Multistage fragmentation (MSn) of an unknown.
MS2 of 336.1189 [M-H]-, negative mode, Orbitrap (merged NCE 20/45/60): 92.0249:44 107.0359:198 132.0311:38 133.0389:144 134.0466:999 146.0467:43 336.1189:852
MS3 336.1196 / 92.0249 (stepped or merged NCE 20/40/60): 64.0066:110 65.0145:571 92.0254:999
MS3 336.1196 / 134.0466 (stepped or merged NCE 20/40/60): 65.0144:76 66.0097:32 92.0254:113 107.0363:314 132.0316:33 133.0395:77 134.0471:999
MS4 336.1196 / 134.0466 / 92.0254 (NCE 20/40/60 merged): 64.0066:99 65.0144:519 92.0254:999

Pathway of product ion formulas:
C14H13F3N7-, minus C9H9F3N2 gives C5H4N5-, minus CH2N2 gives C4H2N3-
1. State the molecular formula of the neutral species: C14H14F3N7
2. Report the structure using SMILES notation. FC(F)(F)c1nc(CNc2ncnc3nc[nH]c23)c2n1CCCC2
